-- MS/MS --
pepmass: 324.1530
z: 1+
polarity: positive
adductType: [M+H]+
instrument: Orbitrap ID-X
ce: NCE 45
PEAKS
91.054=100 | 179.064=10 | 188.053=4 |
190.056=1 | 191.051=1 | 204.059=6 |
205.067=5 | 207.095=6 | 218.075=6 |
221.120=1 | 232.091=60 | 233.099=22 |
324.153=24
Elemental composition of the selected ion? C19H22N3S+
Mass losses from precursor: C7H8 (toluene) to 232.091
Diagnostic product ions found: 91.054 = benzyl/tropylium
Provide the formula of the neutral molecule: C19H21N3S
What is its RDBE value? 11
Substructures: aniline nitrogen, benzene ring, thiophene, pyrimidine
Elucidated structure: CCN(Cc1ccccc1)c1ncnc2sc3c(c12)CCCC3
